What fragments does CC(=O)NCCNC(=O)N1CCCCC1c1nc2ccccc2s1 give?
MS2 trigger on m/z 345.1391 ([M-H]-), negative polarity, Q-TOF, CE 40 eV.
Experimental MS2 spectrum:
123.015 8
124.023 3
134.007 100 C7H4NS-
217.081 17 C12H13N2S-
345.140 2 C17H21N4O2S-
